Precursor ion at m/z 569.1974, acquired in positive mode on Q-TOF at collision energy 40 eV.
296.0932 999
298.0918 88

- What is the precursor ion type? [2M+Na]+
- Neutral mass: 273.1035
- What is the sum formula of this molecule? C12H19NO4S
